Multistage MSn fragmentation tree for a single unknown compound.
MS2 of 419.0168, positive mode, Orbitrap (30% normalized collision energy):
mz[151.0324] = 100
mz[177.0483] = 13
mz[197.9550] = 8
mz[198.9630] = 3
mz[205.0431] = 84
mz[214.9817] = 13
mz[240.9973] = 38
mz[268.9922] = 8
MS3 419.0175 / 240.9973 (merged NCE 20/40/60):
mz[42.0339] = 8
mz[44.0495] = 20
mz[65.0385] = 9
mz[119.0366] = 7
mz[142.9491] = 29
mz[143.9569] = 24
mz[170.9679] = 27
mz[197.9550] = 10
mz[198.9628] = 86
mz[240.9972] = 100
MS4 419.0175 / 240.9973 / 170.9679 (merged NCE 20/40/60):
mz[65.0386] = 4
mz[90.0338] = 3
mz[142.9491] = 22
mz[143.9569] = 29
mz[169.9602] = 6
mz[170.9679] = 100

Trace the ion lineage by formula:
C17H16BrN4O2S+, minus C8H6N2OS gives C9H10BrN2O+, minus C3H4NO gives C6H6BrN+
ADDUCT	[M+H]+
FORMULA	C17H15BrN4O2S
SMILES	CC(Sc1nc2ccccc2[nH]1)C(=O)NN=Cc1cc(Br)ccc1O
NAME	KH7
